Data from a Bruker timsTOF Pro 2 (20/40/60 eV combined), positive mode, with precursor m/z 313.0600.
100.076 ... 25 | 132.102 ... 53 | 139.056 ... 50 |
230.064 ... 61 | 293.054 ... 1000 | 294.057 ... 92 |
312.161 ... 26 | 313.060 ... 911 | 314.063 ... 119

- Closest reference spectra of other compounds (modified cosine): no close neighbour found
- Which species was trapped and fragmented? [M+Na]+
- Computed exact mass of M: 290.0701
- Formula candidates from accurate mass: C8H15N6O2PS (-2.4 ppm), C12H13F3N2OS (+2.4 ppm), C10H16ClN4O2P (+2.9 ppm), C8H20FN2O2PS2 (+6.9 ppm); 57 CHNOPSFCl formulas within 10 ppm
- Write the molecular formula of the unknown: C12H13F3N2OS
- What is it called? 3-[(1-methanesulfinylpropan-2-yl)amino]-4-(trifluoromethyl)benzonitrile
- SMILES: CC(CS(C)=O)Nc1cc(C#N)ccc1C(F)(F)F
